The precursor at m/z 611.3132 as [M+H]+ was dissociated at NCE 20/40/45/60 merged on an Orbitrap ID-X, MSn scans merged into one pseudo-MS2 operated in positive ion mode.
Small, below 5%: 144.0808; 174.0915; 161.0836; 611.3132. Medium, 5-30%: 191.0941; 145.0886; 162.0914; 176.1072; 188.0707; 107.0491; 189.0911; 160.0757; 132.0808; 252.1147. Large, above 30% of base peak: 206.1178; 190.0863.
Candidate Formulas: C26H53ClF2N2O5S2 (+1.1 ppm), C32H44Cl2N8 (-1.1 ppm), C22H46F4N8O3S2 (-1.8 ppm), C37H42N2O6 (+2.7 ppm), C24H51ClN2O13 (-3.3 ppm); 243 CHNOPSFCl formulas within 5 ppm
Formula: C37H42N2O6
Precursor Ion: C37H43N2O6+
Class: Benzylisoquinolines
Smiles: COc1cc2c(cc1OC)C(Cc1ccc(O)c(Oc3cc4c(cc3OC)CCN(C)C4Cc3ccc(O)cc3)c1)N(C)CC2
Name: Liensinine
